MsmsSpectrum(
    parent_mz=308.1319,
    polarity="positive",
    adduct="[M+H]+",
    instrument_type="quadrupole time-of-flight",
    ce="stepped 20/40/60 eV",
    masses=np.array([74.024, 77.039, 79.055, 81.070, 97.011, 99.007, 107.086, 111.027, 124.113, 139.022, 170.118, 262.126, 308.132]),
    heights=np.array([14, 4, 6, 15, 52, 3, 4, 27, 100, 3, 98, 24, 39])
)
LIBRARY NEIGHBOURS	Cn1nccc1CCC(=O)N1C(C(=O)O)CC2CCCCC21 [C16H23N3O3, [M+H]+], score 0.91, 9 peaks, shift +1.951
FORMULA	C16H21NO3S
PRECURSOR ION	C16H22NO3S+
RDBE	7
SMILES	C1CCC2CC(C(=O)O)N(C(=O)CCc3ccsc3)C2C1
NAME	1-[3-(thiophen-3-yl)propanoyl]-octahydro-1H-indole-2-carboxylic acid
